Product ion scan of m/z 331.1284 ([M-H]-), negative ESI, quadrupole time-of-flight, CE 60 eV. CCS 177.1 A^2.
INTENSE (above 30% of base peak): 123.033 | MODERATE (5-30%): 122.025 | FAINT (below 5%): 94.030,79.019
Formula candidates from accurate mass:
C15H19F3N2O3 (+2.7 ppm), C10H22F2N4O4S (+8.1 ppm), C15H25ClN2O2S (+9.5 ppm); 61 CHNOPSFCl formulas within 10 ppm
Formula:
C15H19F3N2O3
What's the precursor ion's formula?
C15H18F3N2O3-
Which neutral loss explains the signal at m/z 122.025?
C9H14F3NO
Unsaturation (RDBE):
6
Candidate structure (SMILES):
COc1ccc(O)c(NC(=O)CN2CCC(C(F)(F)F)CC2)c1
